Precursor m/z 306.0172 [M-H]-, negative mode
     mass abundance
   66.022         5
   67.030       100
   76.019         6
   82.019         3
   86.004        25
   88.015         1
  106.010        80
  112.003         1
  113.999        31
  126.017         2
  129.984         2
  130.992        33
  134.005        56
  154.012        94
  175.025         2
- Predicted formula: C10H8F3N3O3S
- Determine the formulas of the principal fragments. 134.005 C7HFNO-; 130.992 C3H3N2O2S-; 86.004 C6N-; 76.019 C5H2N-; 67.030 C3H3N2-
- Proposed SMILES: O=S(=O)(Nc1cc(C(F)(F)F)ccc1O)c1cn[nH]c1
- Which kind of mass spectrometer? Bruker timsTOF Pro 2
- CE: 60 eV
- CCS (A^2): 155.3
